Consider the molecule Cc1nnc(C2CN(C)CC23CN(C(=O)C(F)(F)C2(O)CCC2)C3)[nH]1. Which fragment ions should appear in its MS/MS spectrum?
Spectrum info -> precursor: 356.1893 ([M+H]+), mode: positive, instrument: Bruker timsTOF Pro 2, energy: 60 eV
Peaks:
m/z;Rel. Int.;label
80.050;28;
107.061;24;C6H7N2+
108.082;38;
134.072;63;
136.087;41;C7H10N3+
148.088;100;
163.099;19;
175.099;23;
Ion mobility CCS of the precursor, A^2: 189.8
